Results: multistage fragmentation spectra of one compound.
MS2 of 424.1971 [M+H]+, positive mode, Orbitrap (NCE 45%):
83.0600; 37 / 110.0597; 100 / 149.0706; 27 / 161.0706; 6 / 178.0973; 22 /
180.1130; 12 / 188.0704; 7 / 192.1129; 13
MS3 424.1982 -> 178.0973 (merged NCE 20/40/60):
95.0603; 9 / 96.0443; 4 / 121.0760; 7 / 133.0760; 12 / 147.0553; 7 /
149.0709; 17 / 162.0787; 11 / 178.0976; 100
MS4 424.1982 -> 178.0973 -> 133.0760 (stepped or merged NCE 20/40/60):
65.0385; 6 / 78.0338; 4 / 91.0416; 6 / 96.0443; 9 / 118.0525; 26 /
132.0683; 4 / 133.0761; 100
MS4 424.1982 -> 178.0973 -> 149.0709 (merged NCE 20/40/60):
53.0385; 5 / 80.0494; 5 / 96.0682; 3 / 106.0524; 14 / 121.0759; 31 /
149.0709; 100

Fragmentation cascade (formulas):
C22H26N5O4+ -(C13H14N2O3)-> C9H12N3O+ -(CH3NO)-> C8H9N2+
C22H26N5O4+ -(C13H14N2O3)-> C9H12N3O+ -(CH3N)-> C8H9N2O+
{"formula": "C22H25N5O4", "smiles": "O=C1c2ccccc2C(=O)N1CCCC(=O)NCC1CC(=O)N(C)C1c1nccn1C"}
